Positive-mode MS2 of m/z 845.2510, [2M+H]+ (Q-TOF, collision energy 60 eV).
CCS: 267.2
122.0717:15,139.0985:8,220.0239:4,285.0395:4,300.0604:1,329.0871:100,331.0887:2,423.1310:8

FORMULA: C22H19FN4O2S
PRECURSOR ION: C44H39F2N8O4S2+
SMILES: n1nc2n(c1CNC(=O)c1sc3cccc(F)c3c1COc1ccccc1)CCC2
